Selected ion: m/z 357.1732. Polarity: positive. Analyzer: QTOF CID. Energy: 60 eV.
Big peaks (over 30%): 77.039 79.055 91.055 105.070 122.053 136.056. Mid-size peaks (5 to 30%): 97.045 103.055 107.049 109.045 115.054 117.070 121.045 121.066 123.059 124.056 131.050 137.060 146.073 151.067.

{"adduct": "[M+H]+", "neutral_mass": "356.1649", "precursor_ion": "C19H22FN4O2+", "fragments": "117.070 C9H9+, 115.054 C9H7+, 109.045 C7H6F+, 105.070 C8H9+, 103.055 C8H7+, 91.055 C7H7+, 79.055 C6H7+, 77.039 C6H5+", "diagnostic_ions": "109.045 = fluorobenzyl, 77.039 = phenyl", "formula": "C19H21FN4O2", "rdbe": "11", "groups": "alcohol; benzene ring; aryl fluoride", "name": "1-(2,6-dimethylphenoxy)-3-[5-(4-fluoro-3-methylphenyl)-2H-1,2,3,4-tetrazol-2-yl]propan-2-ol", "smiles": "Cc1cc(-c2nnn(CC(O)COc3c(C)cccc3C)n2)ccc1F"}
